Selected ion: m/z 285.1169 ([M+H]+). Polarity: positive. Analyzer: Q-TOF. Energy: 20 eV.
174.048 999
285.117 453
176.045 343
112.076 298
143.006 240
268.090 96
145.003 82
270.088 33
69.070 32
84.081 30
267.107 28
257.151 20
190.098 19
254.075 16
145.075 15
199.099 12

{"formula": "C14H18ClFN2O", "fragments": "174.048 C8H10ClFN+; 143.006 C7H5ClF+; 112.076 C6H10NO+", "smiles": "c1cc(CN(C)C(=O)C2CCCC2N)c(Cl)cc1F"}
